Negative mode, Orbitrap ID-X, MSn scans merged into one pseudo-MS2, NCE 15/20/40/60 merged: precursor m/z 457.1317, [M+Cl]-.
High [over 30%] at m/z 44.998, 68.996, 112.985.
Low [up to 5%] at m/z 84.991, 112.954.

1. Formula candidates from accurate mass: C19H26N4O5S (-0.2 ppm), C13H25F3N4O8 (-0.4 ppm), C10H25F3N10OS2 (+3.9 ppm), C11H25ClF2N8O5 (+4.4 ppm), C18H31ClN2O5S (-4.6 ppm); 91 CHNOPSFCl formulas within 5 ppm
2. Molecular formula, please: C19H26N4O5S
3. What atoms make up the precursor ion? C19H26ClN4O5S-
4. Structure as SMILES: CCN1CCCC1CNC(=O)c1nc(CCS(=O)(=O)c2ccc(OC)cc2)no1
5. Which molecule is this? N-[(1-ETHYLPYRROLIDIN-2-YL)METHYL]-3-[2-(4-METHOXYBENZENESULFONYL)ETHYL]-1,2,4-OXADIAZOLE-5-CARBOXAMIDE
